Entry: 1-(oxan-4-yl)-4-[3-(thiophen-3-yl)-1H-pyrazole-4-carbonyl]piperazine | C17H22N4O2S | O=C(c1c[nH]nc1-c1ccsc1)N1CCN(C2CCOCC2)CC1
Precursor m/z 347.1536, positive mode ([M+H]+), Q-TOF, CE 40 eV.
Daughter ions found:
Peak m/z: 171.1481,177.0125,87.0913,249.0097,287.0033
Abund: 999,919,467,48,48
